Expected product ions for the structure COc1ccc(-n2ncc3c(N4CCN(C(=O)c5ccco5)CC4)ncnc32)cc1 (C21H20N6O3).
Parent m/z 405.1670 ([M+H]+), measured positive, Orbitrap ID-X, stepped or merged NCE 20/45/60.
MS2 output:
# intense (above 30% of base peak)
95.012 [C5H3O2+]	405.166 [C21H21N6O3+]
# moderate (5-30%)
138.055 [C7H8NO2+]	164.070 [C9H10NO2+]	268.119 [C14H14N5O+]
# faint (below 5%)
45.019	70.065 [C4H8N+]	253.096	294.135 [C16H16N5O+]	362.124 [C19H16N5O3+]	387.156 [C21H19N6O2+]
